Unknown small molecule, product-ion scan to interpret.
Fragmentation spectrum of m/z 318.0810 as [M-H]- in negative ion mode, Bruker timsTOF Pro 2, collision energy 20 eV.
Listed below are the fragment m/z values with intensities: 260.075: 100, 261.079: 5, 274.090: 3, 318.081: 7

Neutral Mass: 319.0878
Precursor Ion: C16H16NO4S-
Fragments: 260.075 C14H14NO2S-
Formula: C16H17NO4S
Rdbe: 9
Groups: carboxylic acid; amide; benzene ring; thiophene
Smiles: Cc1cc(C)c(C(=O)Nc2ccc(OCC(=O)O)cc2C)s1
